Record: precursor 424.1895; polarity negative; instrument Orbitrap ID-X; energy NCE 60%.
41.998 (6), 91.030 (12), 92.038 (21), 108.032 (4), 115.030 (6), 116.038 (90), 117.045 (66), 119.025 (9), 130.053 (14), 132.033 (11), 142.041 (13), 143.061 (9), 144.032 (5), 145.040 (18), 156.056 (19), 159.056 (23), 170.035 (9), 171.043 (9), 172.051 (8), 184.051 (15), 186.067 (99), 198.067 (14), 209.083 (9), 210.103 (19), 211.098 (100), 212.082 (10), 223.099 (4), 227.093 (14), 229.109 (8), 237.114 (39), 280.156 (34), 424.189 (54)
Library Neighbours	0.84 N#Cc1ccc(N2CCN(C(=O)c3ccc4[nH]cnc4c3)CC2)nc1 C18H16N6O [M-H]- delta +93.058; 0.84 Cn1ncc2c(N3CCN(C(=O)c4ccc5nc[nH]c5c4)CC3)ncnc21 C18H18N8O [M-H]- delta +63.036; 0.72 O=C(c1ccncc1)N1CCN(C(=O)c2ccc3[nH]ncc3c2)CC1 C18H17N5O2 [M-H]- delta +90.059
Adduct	[M-H]-
Candidate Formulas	C24H23N7O (+0.9 ppm), C16H27F4N7S (-4.0 ppm), C19H37FNO2PS2 (-4.6 ppm); 58 CHNOPSFCl formulas within 5 ppm
Formula	C24H23N7O
Groups	amide, benzene ring, pyridine, piperazine, imidazole, pyrimidine
Smiles	O=C(c1ccc2nc[nH]c2c1)N1CCN(c2nc(-c3ccccn3)nc3c2CCC3)CC1
